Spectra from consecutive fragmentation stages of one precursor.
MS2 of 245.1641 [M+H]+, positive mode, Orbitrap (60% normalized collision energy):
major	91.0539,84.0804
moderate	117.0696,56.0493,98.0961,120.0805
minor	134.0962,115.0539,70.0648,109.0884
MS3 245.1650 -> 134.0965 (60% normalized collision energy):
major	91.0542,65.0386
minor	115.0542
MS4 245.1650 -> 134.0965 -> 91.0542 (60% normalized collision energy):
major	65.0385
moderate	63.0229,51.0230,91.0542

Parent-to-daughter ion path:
C15H21N2O+ -(C6H9NO)-> C9H12N+ -(C2H5N)-> C7H7+
Give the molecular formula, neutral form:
C15H20N2O
So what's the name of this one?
Verruculotoxin
What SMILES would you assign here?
O=C1NC(Cc2ccccc2)CN2CCCCC12
